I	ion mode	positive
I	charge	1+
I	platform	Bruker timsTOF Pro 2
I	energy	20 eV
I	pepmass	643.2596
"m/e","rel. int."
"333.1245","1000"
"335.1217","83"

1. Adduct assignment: [2M+Na]+
2. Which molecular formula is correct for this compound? C15H22N2O3S
3. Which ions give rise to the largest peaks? 333.1245 C15H22N2NaO3S+
